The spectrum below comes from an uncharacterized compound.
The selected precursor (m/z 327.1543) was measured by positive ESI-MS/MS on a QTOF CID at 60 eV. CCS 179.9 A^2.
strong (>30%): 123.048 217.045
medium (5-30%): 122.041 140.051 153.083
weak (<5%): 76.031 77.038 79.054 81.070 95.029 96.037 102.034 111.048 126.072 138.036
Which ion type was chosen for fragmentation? [M+H]+. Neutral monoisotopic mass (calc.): 326.1464. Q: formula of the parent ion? C16H24FN2O2S+. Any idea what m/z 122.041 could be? C7H5FN+. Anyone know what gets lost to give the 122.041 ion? C9H19NO2S. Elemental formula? C16H23FN2O2S. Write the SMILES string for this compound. C12CCCCC1CCN(c1ccc(S(=O)(=O)NC)cc1F)C2.
